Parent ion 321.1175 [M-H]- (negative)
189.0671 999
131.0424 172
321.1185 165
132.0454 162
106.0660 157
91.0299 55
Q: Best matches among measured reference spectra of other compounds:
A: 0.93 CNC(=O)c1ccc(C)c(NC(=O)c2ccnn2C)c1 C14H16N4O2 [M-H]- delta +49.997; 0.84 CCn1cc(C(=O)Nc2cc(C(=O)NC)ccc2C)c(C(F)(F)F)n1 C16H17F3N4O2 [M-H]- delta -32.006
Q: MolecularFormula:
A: C15H16F2N4O2
Q: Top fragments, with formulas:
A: 189.0671 C10H9N2O2-; 132.0454 C8H6NO-; 131.0424 C5H5F2N2-; 106.0660 C7H8N-; 91.0299 C5H3N2-
Q: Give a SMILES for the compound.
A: CNC(=O)c1ccc(C)c(NC(=O)c2cn(C)nc2C(F)F)c1
Q: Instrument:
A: Orbitrap ID-X
Q: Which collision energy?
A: NCE 30
